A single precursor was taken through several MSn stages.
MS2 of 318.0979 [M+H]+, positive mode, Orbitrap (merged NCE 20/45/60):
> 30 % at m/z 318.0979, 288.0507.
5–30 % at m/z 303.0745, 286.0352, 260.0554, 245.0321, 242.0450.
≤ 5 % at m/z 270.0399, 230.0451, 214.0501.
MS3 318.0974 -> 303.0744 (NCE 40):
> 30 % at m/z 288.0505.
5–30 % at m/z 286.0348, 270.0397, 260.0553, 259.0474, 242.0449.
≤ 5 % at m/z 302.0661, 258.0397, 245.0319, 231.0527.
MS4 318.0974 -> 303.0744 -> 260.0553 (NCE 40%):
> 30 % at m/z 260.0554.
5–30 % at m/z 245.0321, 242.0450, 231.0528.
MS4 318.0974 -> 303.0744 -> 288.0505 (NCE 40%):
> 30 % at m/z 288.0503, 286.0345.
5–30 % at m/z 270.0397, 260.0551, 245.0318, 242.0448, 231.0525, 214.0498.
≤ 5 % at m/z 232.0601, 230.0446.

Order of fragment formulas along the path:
C16H16NO6+ -(CH3)-> C15H13NO6+ -(C2H3O)-> C13H10NO5+
C16H16NO6+ -(CH3)-> C15H13NO6+ -(CH3)-> C14H10NO6+
1. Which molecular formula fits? C16H15NO6
2. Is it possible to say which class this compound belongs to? Organoheterocyclic compounds > Quinolines and derivatives > Benzoquinolines
3. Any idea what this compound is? buxifoliadine-H
4. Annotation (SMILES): COc1c(O)ccc2c(=O)c3c(O)cc(O)c(OC)c3n(C)c12
5. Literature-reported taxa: Atalantia buxifolia
